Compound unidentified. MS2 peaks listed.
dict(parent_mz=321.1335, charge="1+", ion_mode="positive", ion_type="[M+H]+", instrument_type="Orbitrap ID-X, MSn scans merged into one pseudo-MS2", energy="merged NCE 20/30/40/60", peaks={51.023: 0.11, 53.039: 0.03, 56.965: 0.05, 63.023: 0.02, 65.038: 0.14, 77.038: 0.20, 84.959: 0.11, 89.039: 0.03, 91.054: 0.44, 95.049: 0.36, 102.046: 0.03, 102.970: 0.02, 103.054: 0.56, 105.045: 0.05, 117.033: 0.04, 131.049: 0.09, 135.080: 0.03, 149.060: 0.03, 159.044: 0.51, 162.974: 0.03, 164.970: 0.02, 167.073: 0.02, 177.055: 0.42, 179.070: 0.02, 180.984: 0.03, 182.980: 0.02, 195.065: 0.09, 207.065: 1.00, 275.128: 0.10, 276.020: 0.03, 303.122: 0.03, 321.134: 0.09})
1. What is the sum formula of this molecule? C17H20O6
2. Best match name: mycophenolic acid
3. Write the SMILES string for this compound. COc1c(C)c2c(c(O)c1CC=C(C)CCC(=O)O)C(=O)OC2
4. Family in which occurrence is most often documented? Trichocomaceae
